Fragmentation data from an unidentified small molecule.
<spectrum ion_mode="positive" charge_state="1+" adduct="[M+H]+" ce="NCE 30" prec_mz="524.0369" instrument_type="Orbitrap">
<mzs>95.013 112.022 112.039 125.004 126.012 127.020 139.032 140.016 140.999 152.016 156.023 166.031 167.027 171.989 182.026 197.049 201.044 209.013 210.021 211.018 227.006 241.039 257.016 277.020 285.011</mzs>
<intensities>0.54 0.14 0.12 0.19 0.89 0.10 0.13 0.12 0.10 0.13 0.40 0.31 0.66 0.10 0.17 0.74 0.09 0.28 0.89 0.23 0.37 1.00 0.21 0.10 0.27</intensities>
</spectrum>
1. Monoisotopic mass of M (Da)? 523.0290
2. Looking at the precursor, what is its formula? C19H18N5O7S3+
3. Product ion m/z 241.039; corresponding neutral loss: C11H9NO4S2
4. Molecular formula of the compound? C19H17N5O7S3
5. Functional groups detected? carboxylic acid; amide; lactam; thioether; furan; thiazole
6. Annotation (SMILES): CON=C(C(=O)NC1C(=O)N2C(C(=O)O)=C(CSC(=O)c3ccco3)CSC12)c1csc(N)n1
7. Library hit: Ceftiofur
